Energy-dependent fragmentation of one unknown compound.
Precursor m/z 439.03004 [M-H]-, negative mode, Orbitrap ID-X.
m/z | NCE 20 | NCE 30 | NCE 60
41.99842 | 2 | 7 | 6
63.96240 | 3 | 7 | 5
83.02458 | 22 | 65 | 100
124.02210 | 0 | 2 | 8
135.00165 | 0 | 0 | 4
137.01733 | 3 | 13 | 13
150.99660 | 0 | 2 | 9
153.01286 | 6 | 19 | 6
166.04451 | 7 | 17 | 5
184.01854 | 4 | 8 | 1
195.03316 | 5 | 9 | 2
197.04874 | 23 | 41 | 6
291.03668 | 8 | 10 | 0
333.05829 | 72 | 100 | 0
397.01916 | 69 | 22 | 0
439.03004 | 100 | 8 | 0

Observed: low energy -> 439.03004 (C17H16ClN4O4S2-) base peak; high energy -> 83.02458 (C3H3N2O-) base peak.
1. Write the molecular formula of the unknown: C17H17ClN4O4S2
2. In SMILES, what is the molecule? Cc1nc(-c2cc(S(=O)(=O)NCC(=O)NCc3ccccc3Cl)c(C)s2)no1
3. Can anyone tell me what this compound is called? N-[(2-CHLOROPHENYL)METHYL]-2-[2-METHYL-5-(5-METHYL-1,2,4-OXADIAZOL-3-YL)THIOPHENE-3-SULFONAMIDO]ACETAMIDE
